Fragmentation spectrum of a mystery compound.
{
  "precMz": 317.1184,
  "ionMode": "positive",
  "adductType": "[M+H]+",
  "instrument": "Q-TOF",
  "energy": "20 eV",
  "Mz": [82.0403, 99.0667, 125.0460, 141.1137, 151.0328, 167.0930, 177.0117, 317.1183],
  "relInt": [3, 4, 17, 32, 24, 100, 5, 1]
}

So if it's [M+H]+, the molecule itself is 317.1184 - 1.0073 = 316.1111 Da.
Taking C14H16N6OS from the 58 candidates at 10 ppm (+1.6 ppm error, RDBE 10).
So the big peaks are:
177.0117 C8H5N2OS+, loss of C6H12N4
167.0930 C7H11N4O+, loss of C7H6N2S
151.0328 C7H7N2S+, loss of C7H10N4O
141.1137 C6H13N4+, loss of C8H4N2OS
125.0460 C4H5N4O+, loss of C10H12N2S
99.0667 C3H7N4+, loss of C11H10N2OS
Q: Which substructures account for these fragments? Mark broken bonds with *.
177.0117 *C(=O)Nc1nc2ccccc2s1
167.0930 *C(=O)NCc1nncn1C(C)C
151.0328 *Nc1nc2ccccc2s1
141.1137 *NCc1nncn1C(C)C
The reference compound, CC(C)n1cnnc1CNC(=O)Nc1nc2ccccc2s1, has the formula C14H16N6OS.
